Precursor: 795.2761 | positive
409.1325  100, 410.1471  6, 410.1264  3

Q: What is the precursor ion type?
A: [2M+Na]+
Q: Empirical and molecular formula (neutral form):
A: C21H20F2N2O3
Q: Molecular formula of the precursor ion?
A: C42H40F4N4NaO6+
Q: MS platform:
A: Bruker timsTOF Pro 2
Q: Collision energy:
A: 20 eV
Q: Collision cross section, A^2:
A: 262.5
